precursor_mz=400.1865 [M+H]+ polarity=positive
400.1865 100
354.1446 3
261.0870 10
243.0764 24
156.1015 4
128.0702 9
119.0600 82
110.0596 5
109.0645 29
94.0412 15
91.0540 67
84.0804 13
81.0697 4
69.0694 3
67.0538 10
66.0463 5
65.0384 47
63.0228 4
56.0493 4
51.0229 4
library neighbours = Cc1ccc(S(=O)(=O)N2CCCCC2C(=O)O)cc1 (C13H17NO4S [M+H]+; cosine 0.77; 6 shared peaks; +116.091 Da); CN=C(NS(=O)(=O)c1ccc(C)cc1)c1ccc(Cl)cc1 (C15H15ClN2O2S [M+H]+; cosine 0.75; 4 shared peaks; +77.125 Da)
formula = C21H25N3O5
fragments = 261.0870 C13H13N2O4+, 243.0764 C13H11N2O3+, 109.0645 C7H9O+, 94.0412 C6H6O+, 91.0540 C7H7+, 84.0804 C5H10N+, 67.0538 C5H7+, 65.0384 C5H5+
smiles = CCOC(=O)C1CCN(C(=O)c2nn(-c3ccc(C)cc3)c(=O)cc2OC)CC1
instrument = Orbitrap ID-X, MSn scans merged into one pseudo-MS2
collision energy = NCE 20/40/45/60 merged
